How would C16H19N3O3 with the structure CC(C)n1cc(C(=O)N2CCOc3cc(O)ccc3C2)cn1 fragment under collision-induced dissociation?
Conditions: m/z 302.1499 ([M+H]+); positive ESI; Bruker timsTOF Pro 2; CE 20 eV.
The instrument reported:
# big peaks (30-100%)
137.0718 [C7H9N2O+]
# mid-size peaks (5-30%)
95.0244 [C4H3N2O+], 180.1137 [C9H14N3O+], 302.1500 [C16H20N3O3+]
